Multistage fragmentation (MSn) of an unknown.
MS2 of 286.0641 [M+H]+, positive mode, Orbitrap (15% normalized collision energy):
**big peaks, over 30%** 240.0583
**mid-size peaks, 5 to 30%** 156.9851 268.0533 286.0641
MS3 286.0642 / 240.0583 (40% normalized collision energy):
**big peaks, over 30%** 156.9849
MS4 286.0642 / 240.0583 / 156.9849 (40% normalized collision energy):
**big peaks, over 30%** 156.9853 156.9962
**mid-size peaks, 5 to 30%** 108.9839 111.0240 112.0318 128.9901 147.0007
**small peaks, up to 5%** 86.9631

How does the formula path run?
C13H14ClFNO3+, minus CH2O2 gives C12H12ClFNO+, minus C5H9N gives C7H3ClFO+
Q: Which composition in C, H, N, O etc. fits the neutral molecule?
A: C13H13ClFNO3
Q: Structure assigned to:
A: 1-(5-chloro-2-fluorobenzamido)cyclopentane-1-carboxylic acid
Q: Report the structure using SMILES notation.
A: O=C(NC1(C(=O)O)CCCC1)c1cc(Cl)ccc1F
